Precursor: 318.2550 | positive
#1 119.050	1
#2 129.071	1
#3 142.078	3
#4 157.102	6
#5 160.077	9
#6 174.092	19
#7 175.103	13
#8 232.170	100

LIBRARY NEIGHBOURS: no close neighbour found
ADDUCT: [M+H]+
NEUTRAL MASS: 317.2467
FORMULA: C19H31N3O
RDBE: 6
NAME: 2-(2,2-dimethylpropyl)-N-methyl-N-[2-(piperazin-1-yl)ethyl]benzamide
SMILES: CN(CCN1CCNCC1)C(=O)c1ccccc1CC(C)(C)C
INSTRUMENT: Bruker timsTOF Pro 2
COLLISION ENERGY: 40 eV
